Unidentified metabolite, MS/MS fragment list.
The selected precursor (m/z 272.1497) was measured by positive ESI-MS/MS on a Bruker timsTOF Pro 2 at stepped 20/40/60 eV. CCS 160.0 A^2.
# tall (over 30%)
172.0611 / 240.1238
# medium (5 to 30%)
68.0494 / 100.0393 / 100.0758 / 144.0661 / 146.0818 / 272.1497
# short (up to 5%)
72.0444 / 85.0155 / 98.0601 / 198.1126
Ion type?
[M+H]+
What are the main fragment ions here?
240.1238 C12H18NO4+, 172.0611 C7H10NO4+, 146.0818 C6H12NO3+, 144.0661 C6H10NO3+, 100.0758 C5H10NO+
Mass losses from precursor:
CH4O (methanol) to 240.1238
Suggest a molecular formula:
C13H21NO5
Structure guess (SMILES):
COC1(CC(=O)N2CCC(OC)(C(=O)O)C2)CCC1
